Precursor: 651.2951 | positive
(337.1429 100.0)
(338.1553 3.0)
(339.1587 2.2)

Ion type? [2M+Na]+
Formula: C17H19FN4O
Which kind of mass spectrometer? Bruker timsTOF Pro 2
Energy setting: 20/40/60 eV combined
CCS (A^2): 259.3
